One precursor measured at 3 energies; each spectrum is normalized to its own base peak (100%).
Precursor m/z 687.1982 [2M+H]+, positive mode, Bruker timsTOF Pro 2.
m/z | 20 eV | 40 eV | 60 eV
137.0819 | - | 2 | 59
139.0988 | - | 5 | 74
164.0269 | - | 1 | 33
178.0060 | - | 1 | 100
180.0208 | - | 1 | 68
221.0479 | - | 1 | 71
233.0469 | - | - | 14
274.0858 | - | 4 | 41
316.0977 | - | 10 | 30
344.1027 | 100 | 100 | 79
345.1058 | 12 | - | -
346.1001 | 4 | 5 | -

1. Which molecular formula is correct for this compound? C15H14ClN7O
2. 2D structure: Cc1nnc2n1CCN(C(=O)c1cn(-c3ccccc3Cl)nn1)C2
